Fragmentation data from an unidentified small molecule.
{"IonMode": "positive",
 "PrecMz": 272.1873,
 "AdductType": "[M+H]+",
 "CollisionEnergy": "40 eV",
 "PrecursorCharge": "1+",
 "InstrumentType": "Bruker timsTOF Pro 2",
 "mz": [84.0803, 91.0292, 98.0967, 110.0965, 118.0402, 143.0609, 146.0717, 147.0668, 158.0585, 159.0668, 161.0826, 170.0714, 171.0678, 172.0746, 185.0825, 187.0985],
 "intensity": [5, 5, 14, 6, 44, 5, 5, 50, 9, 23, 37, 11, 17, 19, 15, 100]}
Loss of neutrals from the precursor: C5H11N (piperidine) to 187.0985
Write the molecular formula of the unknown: C15H21N5
What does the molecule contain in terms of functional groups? tertiary amine, aniline nitrogen, nitrile, pyridine, piperidine, pyrrolidine
Record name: 2-amino-6-[3-(piperidin-1-yl)pyrrolidin-1-yl]pyridine-3-carbonitrile
Deduced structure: n1c(N2CCC(N3CCCCC3)C2)ccc(C#N)c1N
